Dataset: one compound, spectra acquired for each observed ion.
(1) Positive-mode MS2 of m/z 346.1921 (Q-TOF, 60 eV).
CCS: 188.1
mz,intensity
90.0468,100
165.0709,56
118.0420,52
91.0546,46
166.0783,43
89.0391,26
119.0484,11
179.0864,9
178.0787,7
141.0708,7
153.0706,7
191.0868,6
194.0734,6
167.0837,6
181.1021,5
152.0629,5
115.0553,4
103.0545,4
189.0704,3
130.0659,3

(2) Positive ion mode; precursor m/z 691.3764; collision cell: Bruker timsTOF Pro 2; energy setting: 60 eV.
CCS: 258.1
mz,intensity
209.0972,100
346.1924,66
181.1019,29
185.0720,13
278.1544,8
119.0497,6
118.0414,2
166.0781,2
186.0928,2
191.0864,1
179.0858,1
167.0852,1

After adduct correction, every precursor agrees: 345.1848 from 346.1921 as [M+H]+, 345.1846 from 691.3764 as [2M+H]+.
Provide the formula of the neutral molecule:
C22H23N3O
Main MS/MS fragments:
from the [M+H]+ precursor, 194.0734 C12H8N3+, 141.0708 C11H9+, 91.0546 C7H7+, 90.0468 C7H6+, 89.0391 C7H5+
Report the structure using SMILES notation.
O=C(c1cccc(Cn2ccnc2)c1)N1CCCC1Cc1ccccc1
